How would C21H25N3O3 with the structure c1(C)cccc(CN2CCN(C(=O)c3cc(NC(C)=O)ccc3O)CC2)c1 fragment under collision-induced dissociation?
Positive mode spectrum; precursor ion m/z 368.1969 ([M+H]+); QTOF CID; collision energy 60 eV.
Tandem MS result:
peak_mz <- c(105.070, 79.054, 77.038, 108.045, 103.055, 178.050, 80.049, 150.055, 81.033, 85.076, 122.060)
relInt <- c(1.00, 0.16, 0.15, 0.15, 0.12, 0.11, 0.10, 0.04, 0.03, 0.02, 0.02)
ion <- c("C8H9+", "C6H7+", "C6H5+", "C6H6NO+", "C8H7+", "C9H8NO3+", "C5H6N+", "C8H8NO2+", "C5H5O+", "C4H9N2+", "C7H8NO+")
Ion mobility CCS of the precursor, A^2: 194.7
